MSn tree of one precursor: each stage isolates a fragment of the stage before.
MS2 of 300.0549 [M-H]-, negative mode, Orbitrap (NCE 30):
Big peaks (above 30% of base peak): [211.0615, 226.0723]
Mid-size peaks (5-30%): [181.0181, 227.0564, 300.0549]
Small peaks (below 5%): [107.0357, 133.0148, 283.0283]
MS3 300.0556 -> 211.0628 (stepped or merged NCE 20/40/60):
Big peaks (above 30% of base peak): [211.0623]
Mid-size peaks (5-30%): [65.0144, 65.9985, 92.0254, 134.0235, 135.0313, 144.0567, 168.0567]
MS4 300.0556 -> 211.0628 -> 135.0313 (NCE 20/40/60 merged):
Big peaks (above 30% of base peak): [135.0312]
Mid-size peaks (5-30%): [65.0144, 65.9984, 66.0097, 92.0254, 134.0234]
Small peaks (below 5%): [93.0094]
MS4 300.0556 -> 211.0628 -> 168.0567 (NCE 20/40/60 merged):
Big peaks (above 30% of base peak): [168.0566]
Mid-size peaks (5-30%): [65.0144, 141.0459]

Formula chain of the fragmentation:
C13H10N5O2S- -(C2H3NOS)-> C11H7N4O- -(C6H4)-> C5H3N4O-
C13H10N5O2S- -(C2H3NOS)-> C11H7N4O- -(CHNO)-> C10H6N3-
Question: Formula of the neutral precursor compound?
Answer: C13H11N5O2S
Question: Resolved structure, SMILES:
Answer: NC(=O)CSc1nc2[nH]ncc2c(=O)n1-c1ccccc1
